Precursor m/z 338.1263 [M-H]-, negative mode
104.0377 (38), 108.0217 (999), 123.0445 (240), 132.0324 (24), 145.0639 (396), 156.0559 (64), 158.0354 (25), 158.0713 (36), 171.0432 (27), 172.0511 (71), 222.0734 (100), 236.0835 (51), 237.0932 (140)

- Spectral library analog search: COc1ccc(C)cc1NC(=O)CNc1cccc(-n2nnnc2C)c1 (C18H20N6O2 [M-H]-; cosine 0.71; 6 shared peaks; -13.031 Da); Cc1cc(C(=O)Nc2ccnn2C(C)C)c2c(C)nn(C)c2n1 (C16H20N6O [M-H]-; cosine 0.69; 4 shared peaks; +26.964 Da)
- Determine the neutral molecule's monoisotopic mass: 339.1331
- Top-ranked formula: C17H17N5O3
- Label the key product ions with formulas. 123.0445 C7H7O2-
- Moieties: amide, methoxy, benzene ring
- Annotation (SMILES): COc1ccccc1OCC(=O)Nc1cccc(-n2nnnc2C)c1
- Instrument: Bruker timsTOF Pro 2
- Which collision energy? 40 eV
- Collision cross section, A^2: 182.2
